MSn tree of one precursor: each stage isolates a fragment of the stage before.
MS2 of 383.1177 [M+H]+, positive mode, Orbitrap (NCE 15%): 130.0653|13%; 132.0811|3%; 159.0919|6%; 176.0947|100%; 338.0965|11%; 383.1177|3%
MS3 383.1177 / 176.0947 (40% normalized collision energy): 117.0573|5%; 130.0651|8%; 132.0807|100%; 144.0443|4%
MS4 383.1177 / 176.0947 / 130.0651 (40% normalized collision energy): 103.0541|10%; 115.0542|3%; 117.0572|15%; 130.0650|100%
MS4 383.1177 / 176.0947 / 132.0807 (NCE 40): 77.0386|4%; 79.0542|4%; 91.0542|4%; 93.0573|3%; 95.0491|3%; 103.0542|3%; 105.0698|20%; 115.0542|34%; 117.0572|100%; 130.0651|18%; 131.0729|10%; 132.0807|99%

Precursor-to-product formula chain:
C19H19N4O3S+, minus C9H7N2O2S gives C10H12N2O+, minus CH4NO gives C9H8N+
C19H19N4O3S+, minus C9H7N2O2S gives C10H12N2O+, minus CH2NO gives C9H10N+
FORMULA: C19H18N4O3S
SMILES: NC(=O)C1CCN(S(=O)(=O)c2cnn(-c3ccccc3)c2)c2ccccc21
